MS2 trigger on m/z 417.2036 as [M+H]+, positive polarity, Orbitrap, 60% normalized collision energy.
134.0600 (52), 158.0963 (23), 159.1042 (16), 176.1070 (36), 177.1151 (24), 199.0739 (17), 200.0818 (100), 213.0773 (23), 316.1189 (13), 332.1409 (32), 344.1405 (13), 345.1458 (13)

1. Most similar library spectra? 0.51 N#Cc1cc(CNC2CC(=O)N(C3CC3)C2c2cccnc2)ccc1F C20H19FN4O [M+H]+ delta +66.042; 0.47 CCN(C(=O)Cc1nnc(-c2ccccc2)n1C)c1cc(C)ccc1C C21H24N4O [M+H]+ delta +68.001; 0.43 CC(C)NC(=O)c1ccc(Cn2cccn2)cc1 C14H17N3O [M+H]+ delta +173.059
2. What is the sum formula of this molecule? C23H24N6O2
3. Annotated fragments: 213.0773 C11H9N4O+, 177.1151 C11H15NO+, 176.1070 C11H14NO+, 158.0963 C11H12N+, 134.0600 C8H8NO+
4. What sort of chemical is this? Organoheterocyclic compounds > Piperidines > Phenylpiperidines
5. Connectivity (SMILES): CN1c2ccccc2C(=O)Nc2cnc(Nc3ccc(N4CCC(O)CC4)cc3)nc21
6. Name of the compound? XMD16-5
